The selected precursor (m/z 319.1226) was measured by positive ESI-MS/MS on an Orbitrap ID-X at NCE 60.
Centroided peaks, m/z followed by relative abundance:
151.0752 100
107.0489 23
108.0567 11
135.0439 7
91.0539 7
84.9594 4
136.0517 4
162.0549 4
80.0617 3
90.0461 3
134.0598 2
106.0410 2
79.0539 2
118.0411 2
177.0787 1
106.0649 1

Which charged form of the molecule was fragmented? [M+H]+. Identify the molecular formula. C15H18N4O2S. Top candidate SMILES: COc1ccc(Cc2nn3c(C(C)C)nnc3s2)cc1OC.
